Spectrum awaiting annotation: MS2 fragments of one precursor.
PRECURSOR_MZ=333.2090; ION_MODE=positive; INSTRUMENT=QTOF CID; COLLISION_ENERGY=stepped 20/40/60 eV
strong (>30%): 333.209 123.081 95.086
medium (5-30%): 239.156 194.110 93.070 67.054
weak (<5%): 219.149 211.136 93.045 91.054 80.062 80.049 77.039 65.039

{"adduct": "[M+H]+", "formula": "C18H25FN4O", "smiles": "C1C(F)CC(CNC(=O)C2=CCCCCC2)N1Cc1cncnc1"}
